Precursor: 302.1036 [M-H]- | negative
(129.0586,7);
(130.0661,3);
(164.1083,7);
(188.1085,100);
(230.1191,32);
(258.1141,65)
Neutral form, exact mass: 303.1107. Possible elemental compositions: C16H17NO5 (+0.7 ppm), C7H19F2N7S2 (-0.9 ppm), C11H18ClF4N3 (-5.5 ppm); 38 CHNOPSFCl formulas within 10 ppm. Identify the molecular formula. C16H17NO5. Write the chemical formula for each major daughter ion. 258.1141 C15H16NO3-, 230.1191 C14H16NO2-, 164.1083 C10H14NO-. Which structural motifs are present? carboxylic acid, amide, benzene ring, furan. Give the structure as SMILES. CC(C)OCc1cccc(NC(=O)c2cc(C(=O)O)co2)c1. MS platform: Bruker timsTOF Pro 2. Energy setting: 20/40/60 eV combined. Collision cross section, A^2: 188.7.
